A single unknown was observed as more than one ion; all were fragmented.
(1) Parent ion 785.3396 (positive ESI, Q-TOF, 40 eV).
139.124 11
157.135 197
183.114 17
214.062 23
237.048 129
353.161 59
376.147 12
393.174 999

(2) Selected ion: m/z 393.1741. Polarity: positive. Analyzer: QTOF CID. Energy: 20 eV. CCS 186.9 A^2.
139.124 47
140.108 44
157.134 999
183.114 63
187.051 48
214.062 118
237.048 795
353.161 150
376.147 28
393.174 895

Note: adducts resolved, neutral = 392.1662 from 785.3396 as [2M+H]+, 392.1668 from 393.1741 as [M+H]+.
{"formula": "C19H22F2N4O3", "fragments": "from the [M+H]+ precursor, 353.161 C19H21N4O3+, 237.048 C11H7F2N2O2+, 157.134 C8H17N2O+, 140.108 C8H14NO+, 139.124 C8H15N2+", "smiles": "NC(=O)CCC1CCCN(C(=O)c2c[nH]nc2-c2cccc(OC(F)F)c2)C1"}
